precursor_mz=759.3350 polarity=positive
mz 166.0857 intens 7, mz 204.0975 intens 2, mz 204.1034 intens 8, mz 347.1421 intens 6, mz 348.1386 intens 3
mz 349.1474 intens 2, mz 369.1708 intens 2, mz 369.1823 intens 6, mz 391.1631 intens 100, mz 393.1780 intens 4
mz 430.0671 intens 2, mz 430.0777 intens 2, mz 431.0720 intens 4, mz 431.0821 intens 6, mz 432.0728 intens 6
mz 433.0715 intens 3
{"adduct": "[2M+Na]+", "formula": "C21H24N2O4", "smiles": "CCOc1ccccc1C(=O)NC(C)c1ccc2c(c1)OC(CC)C(=O)N2", "instrument": "Bruker timsTOF Pro 2", "collision_energy": "40 eV", "ccs": "269.4"}
